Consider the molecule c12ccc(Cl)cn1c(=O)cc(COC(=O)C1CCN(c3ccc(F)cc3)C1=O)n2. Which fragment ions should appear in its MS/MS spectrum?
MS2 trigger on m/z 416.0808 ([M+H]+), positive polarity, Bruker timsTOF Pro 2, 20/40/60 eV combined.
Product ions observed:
95.030 4 C6H4F+
111.995 2
122.041 16 C7H5FN+
135.048 4 C8H6FN+
136.056 3 C8H7FN+
139.006 5
150.072 10 C9H9FN+
155.038 3
165.022 34
178.067 30 C10H9FNO+
193.017 61 C9H6ClN2O+
206.062 52 C11H9FNO2+
211.027 100 C9H8ClN2O2+
416.082 97 C20H16ClFN3O4+
Collision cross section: 193.0
